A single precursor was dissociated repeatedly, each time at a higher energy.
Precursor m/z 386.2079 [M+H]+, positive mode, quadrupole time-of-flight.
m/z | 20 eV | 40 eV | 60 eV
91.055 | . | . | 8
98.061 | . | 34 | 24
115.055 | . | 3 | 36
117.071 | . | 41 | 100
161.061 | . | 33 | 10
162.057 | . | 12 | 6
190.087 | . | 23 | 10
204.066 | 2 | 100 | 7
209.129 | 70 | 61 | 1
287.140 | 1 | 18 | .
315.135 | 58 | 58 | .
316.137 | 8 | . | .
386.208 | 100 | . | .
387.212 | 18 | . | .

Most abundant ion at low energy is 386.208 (C21H28N3O4+); at high energy it is 117.071 (C9H9+).
{"formula": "C21H27N3O4", "smiles": "O=C(O)c1cccc2c1CCN(C(=O)C1CCCN(C(=O)N3CCCC3)C1)C2"}
